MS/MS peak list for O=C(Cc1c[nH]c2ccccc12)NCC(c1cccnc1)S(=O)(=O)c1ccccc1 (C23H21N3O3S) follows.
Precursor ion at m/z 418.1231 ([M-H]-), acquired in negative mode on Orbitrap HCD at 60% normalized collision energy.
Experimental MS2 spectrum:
DOMINANT [above 30% of base peak]	130.0651 166.0648 168.0805 173.0706
INTERMEDIATE [5-30%]	41.9979 63.9617 92.0497 128.0495 141.0004 146.0599 156.0111 232.0418
